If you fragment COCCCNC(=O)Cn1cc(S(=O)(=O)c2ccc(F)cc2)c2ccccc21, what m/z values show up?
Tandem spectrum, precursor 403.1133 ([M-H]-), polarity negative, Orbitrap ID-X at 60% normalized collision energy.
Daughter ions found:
strong (>30%): 95.0296 [C6H4F-] 158.9913
medium (5-30%): 274.0334
weak (<5%): 63.9619 [O2S-] 93.0339 111.0245 [C9H3-] 128.0499 [C9H6N-] 139.0193 [C10H3O-]
